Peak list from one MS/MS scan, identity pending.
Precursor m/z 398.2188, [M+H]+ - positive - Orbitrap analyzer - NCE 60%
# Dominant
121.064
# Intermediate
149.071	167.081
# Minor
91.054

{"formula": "C21H27N5O3", "smiles": "COc1ccc(CNC(=O)N2CCN(C(=O)c3cc4n(n3)CCCC4)CC2)cc1"}
